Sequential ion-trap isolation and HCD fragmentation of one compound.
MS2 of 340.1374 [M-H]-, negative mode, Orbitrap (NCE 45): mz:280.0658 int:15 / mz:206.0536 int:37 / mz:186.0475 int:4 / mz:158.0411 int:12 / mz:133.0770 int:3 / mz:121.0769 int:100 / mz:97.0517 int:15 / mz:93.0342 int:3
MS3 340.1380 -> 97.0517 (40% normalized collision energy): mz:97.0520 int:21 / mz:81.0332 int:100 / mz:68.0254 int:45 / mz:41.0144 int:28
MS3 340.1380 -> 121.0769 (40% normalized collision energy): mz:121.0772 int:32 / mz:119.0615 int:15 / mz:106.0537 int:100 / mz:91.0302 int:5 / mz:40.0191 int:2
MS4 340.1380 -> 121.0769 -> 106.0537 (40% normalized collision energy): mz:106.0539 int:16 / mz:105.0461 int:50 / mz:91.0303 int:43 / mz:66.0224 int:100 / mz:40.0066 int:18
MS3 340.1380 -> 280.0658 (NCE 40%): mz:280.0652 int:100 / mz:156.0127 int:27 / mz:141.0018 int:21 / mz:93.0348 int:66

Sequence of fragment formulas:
C18H16F2N5- -(C11H7F2N3)-> C7H9N2- -(CH3)-> C6H6N2-
- Formula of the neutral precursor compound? C18H17F2N5
- Connectivity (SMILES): Fc1cccc(F)c1-c1ccc(N2CCC(c3ncc[nH]3)CC2)nn1
